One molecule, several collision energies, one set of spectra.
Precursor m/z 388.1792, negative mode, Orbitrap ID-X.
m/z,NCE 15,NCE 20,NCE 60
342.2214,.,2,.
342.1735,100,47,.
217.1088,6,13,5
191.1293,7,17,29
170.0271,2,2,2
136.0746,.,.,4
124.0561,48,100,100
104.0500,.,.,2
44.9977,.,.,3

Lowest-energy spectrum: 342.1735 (C18H21FN5O-) on top. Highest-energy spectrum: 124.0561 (C7H7FN-) on top.
1. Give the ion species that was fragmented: [M+HCOO]-
2. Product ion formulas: 342.1735 C18H21FN5O-, 217.1088 C11H13N4O-, 191.1293 C10H15N4-, 124.0561 C7H7FN-
3. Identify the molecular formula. C18H22FN5O
4. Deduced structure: Cc1ccc(NC(=O)Nc2c(C)nc(N3CCCC3)nc2C)cc1F
